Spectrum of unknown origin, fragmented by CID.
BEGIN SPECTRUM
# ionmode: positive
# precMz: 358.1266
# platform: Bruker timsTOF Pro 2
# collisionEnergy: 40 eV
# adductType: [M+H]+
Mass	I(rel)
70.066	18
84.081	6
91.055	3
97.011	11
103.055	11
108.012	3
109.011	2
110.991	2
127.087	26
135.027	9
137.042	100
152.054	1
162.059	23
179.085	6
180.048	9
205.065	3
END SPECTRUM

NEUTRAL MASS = 357.1181
DIAGNOSTIC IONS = 70.066 = pyrrolinium (proline/pyrrolidine immonium)
FORMULA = C15H23N3O3S2
RDBE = 6
GROUPS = sulfonamide, urea, pyrrolidine, thiophene
SMILES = S(C)(=O)(=O)N1CCCC1CNC(=O)N1CCCC1c1cccs1
